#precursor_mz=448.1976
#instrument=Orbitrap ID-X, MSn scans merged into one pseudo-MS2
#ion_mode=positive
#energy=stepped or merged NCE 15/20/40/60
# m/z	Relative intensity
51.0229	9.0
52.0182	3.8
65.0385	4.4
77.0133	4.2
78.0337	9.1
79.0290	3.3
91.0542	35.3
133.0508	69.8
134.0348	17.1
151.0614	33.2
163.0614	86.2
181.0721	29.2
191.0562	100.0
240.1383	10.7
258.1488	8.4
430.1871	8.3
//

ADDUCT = [M+H]+
FORMULA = C24H25N5O4
FRAGMENTS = 258.1488 C16H20NO2+, 240.1383 C16H18NO+, 191.0562 C8H7N4O2+, 163.0614 C7H7N4O+, 151.0614 C6H7N4O+, 134.0348 C6H4N3O+, 133.0508 C6H5N4+, 91.0542 C7H7+
DIAGNOSTIC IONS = 91.0542 = benzyl/tropylium
SMILES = COc1cccc(C(O)CN(Cc2ccccc2)C(=O)Cn2cnc3c(cnn3C)c2=O)c1
